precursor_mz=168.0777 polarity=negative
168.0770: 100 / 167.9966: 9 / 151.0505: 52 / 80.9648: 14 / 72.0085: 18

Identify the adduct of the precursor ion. [M-H]-
Exact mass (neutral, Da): 169.0851
Possible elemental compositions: C7H11N3O2 (-0.9 ppm)
Suggest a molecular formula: C7H11N3O2
Precursor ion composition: C7H10N3O2-
Q: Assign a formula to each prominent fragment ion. 72.0085 C2H2NO2-
MS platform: Orbitrap ID-X
Which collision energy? merged NCE 20/30/60
